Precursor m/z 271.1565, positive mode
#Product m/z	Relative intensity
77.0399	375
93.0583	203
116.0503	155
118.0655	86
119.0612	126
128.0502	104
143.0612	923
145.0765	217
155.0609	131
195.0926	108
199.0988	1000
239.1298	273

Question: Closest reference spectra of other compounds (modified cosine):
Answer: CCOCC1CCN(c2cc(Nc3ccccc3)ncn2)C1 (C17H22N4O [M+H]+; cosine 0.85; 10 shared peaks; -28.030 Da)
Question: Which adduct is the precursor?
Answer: [M+H]+
Question: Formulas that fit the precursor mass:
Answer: C14H23ClN2O (-2.5 ppm), C9H20F2N4O3 (-4.2 ppm), C15H18N4O (+4.3 ppm), C7H22N6O3S (+6.7 ppm), C14H22O5 (+9.3 ppm); 14 CHNOPSFCl formulas within 10 ppm
Question: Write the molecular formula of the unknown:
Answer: C15H18N4O
Question: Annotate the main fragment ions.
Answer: 239.1298 C14H15N4+, 199.0988 C11H11N4+, 145.0765 C9H9N2+, 143.0612 C9H7N2+, 77.0399 C6H5+
Question: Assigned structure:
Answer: OCC1CCN(c2cc(Nc3ccccc3)ncn2)C1
Question: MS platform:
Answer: Bruker timsTOF Pro 2
Question: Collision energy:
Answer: 60 eV
